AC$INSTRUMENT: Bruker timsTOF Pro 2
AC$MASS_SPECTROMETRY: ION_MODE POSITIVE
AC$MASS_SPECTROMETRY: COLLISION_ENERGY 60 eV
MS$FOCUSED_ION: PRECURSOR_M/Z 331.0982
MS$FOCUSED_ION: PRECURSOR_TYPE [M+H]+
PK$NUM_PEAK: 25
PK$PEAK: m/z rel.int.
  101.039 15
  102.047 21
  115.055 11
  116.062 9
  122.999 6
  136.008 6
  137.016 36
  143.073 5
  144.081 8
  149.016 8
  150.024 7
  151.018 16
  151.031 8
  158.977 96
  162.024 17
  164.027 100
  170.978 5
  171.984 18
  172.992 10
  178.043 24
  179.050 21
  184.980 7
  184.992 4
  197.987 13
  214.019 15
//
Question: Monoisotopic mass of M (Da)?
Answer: 330.0902
Question: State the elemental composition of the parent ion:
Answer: C15H21Cl2N2O2+
Question: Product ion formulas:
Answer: 178.043 C10H9ClN+, 164.027 C9H7ClN+, 158.977 C7H5Cl2+, 137.016 C8H6Cl+, 102.047 C8H6+
Question: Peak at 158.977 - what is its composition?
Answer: C7H5Cl2+
Question: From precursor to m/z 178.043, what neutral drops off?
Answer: C5H12ClNO2
Question: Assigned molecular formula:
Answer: C15H20Cl2N2O2
Question: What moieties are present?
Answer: amide, tertiary amine, benzene ring, morpholine, aryl chloride
Question: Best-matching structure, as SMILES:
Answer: CCNC(=O)CCN1CCOC(c2ccc(Cl)c(Cl)c2)C1
